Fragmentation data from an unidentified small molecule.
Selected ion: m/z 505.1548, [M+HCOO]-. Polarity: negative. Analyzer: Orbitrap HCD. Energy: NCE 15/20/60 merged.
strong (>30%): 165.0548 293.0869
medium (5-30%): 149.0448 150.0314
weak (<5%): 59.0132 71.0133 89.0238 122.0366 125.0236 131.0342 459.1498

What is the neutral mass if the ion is [M+HCOO]-? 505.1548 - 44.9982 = 460.1566 Da.
Only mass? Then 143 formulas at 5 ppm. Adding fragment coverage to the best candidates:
C13H25FN6O11 +0.1 ppm, 99%
C17H20N10O6 -0.3 ppm, 99%
C20H28O12 -3.2 ppm, 99%
Coverage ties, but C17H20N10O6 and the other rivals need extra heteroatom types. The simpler C20H28O12 is right (-3.2 ppm; RDBE 7).
Candidate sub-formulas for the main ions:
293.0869 C11H17O9-, loss of C10H12O5
165.0548 C9H9O3-, loss of C12H20O11
150.0314 C8H6O3-, loss of C13H23O11
149.0448 C5H9O5-, loss of C16H20O9
89.0238 C3H5O3-, loss of C18H24O11
Annotated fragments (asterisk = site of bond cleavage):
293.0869 *C1OC(COC2OCC(O)C(O)C2O)C(O)C(O)C1O
165.0548 *Oc1cc(OC)ccc1C(C)=O
149.0448 *OC1OCC(O)C(O)C1O
Result: Paeonolide | C20H28O12 | COc1ccc(C(C)=O)c(OC2OC(COC3OCC(O)C(O)C3O)C(O)C(O)C2O)c1
